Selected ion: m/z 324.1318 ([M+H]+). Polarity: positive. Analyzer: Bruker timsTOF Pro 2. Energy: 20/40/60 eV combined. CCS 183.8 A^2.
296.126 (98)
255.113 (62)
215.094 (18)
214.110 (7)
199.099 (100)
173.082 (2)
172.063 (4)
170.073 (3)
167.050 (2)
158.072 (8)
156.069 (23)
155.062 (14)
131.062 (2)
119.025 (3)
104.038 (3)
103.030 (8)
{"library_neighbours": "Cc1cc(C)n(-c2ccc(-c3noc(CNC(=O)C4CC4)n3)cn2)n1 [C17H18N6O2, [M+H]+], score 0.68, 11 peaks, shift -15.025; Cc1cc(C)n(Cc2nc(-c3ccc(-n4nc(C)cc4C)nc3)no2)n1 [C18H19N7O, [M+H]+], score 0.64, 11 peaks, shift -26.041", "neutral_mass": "323.1243", "formula": "C14H13N9O", "smiles": "Cc1cc(C)n(-c2ccc(-c3noc(Cn4cnnn4)n3)cn2)n1"}
